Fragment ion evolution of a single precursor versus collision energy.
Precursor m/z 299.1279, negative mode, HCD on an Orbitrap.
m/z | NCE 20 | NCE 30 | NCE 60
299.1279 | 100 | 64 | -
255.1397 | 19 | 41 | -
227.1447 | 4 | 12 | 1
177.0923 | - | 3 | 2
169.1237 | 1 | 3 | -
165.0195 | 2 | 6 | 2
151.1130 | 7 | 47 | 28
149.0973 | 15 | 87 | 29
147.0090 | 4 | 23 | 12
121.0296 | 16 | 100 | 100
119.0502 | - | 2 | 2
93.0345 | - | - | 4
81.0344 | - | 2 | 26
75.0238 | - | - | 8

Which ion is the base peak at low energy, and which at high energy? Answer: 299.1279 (C18H19O4-) and 121.0296 (C7H5O2-), respectively.
ADDUCT	[M-H]-
FRAGMENTS	255.1397 C17H19O2-; 227.1447 C16H19O-; 151.1130 C10H15O-; 149.0973 C10H13O-; 147.0090 C8H3O3-; 121.0296 C7H5O2-; 81.0344 C5H5O-
FORMULA	C18H20O4
SMILES	O=C(O)c1ccccc1C(=O)OC1CC2CC1C1CCCC21
